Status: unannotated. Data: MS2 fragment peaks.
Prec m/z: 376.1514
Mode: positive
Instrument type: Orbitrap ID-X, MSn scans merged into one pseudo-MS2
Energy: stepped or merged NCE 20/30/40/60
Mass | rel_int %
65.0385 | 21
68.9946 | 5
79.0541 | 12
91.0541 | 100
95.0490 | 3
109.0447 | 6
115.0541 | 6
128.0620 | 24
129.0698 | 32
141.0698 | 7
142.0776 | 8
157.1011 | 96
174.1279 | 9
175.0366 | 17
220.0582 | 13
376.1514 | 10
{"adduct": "[M+H-H2O]+", "precursor_ion": "C21H21F3NO2+", "fragments": "157.1011 C12H13+, 129.0698 C10H9+, 91.0541 C7H7+", "formula": "C21H22F3NO3", "groups": "amide, alcohol, benzene ring, trifluoromethyl", "smiles": "O=C(Cc1ccc(OC(F)(F)F)cc1)NC1CCC(O)(c2ccccc2)CC1"}
